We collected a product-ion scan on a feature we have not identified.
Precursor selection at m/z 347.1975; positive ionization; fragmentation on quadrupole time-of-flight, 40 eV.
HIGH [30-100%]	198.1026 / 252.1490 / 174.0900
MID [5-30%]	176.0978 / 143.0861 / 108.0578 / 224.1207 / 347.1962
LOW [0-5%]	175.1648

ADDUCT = [M+H]+
FORMULA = C20H22N6
SMILES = c1ccc(Cc2nccc(N3CCC(Nc4cccnn4)CC3)n2)cc1
